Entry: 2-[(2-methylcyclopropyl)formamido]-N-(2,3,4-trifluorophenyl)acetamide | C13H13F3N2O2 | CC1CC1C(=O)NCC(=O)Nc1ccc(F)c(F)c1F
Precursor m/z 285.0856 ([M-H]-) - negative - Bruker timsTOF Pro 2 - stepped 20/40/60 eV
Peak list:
strong [30-100%]	146.023 154.011
medium [5-30%]	86.004 106.011 134.005 138.057 265.080 285.086
weak [0-5%]	126.017
